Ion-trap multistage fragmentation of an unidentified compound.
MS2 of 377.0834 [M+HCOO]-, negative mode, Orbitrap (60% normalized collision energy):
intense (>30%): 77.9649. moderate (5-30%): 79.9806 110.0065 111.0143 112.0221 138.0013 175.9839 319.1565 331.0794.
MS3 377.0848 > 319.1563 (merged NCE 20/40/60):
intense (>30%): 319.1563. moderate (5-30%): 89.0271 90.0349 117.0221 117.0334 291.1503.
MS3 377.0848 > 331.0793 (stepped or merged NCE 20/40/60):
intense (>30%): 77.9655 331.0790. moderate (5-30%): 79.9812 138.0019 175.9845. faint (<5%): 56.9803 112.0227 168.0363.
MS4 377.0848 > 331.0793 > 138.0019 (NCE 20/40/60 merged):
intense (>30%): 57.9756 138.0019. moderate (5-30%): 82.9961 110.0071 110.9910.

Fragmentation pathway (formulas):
C14H21N2O6S2- -(CH2O2)-> C13H19N2O4S2-
{"formula": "C13H20N2O4S2", "smiles": "S(N)(=O)(=O)c1cc(C)c(C(=O)N(C)CC2CCCOC2)s1", "name": "N,3-dimethyl-N-[(oxan-3-yl)methyl]-5-sulfamoylthiophene-2-carboxamide"}
